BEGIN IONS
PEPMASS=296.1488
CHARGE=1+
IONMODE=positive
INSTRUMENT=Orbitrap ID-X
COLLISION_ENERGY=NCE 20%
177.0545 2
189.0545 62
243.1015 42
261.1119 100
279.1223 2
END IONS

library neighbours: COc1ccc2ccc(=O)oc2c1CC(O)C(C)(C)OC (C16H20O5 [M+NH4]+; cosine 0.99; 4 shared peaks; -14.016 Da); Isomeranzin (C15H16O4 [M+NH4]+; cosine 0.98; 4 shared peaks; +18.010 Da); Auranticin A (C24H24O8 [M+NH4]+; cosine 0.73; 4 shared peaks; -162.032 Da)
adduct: [M+NH4]+
formula: C15H18O5
fragments: 261.1119 C15H17O4+; 243.1015 C15H15O3+; 189.0545 C11H9O3+
class: Coumarins and derivatives
np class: Shikimates and Phenylpropanoids; Coumarins; Simple coumarins
smiles: COc1ccc2ccc(=O)oc2c1CC(O)C(C)(C)O
name: Meranzin
reported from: Murraya paniculata, Phebalium tuberculosum, Murraya gleniei, Phebalium filifolium and 4 more
